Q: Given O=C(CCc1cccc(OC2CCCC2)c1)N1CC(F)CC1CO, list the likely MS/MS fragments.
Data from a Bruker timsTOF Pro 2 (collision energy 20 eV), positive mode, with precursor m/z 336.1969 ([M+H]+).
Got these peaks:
336.198 396 (C19H27FNO3+)
268.135 1000 (C14H19FNO3+)
250.124 31 (C14H17FNO2+)
149.060 103 (C9H9O2+)
121.065 32
120.082 588 (C5H11FNO+)
102.072 115 (C5H9FN+)
